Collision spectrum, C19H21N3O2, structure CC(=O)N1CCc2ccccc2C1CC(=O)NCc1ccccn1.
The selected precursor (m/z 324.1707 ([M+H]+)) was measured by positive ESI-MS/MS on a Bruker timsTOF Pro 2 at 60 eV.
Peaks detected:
strong (>30%): 132.0813 [C9H10N+]
medium (5-30%): 105.0702 [C8H9+] 117.0578 [C8H7N+]
weak (<5%): 92.0498 [C6H6N+] 115.0548 [C9H7+]
